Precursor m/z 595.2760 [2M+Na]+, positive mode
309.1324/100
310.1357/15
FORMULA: C15H18N4O2
FRAGMENTS: 309.1324 C15H18N4NaO2+
INSTRUMENT: Bruker timsTOF Pro 2
COLLISION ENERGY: 40 eV
CCS: 237.8
